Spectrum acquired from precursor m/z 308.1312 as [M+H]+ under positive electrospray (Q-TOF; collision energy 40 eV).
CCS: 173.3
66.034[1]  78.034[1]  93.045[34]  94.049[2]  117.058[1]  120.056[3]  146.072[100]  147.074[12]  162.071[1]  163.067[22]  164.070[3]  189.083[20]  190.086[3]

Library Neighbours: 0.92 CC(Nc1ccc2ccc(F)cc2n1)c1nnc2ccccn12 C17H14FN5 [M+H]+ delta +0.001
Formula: C17H14FN5
Fragments: 189.083 C11H10FN2+, 163.067 C9H8FN2+, 146.072 C8H8N3+, 120.056 C6H6N3+
Rdbe: 13
Groups: benzene ring; pyridine; aryl fluoride
Smiles: CC(Nc1ccnc2cc(F)ccc12)c1nnc2ccccn12
Name: 7-fluoro-N-(1-{[1,2,4]triazolo[4,3-a]pyridin-3-yl}ethyl)quinolin-4-amine
